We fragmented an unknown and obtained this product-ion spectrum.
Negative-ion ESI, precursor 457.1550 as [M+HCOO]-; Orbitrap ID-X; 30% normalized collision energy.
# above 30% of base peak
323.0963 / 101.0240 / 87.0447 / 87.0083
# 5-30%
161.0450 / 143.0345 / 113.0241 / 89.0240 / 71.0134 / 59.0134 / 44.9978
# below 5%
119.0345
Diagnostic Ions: 113.0241 = hexuronic-acid or hexose ring fragment, 59.0134 = acetate or sugar cross-ring ion
Formula: C16H28O12
Class: Carbohydrates and carbohydrate conjugates
Smiles: CC(C)C(=O)OCC1OC(OC2OC(CO)C(O)C(O)C2O)C(O)C(O)C1O
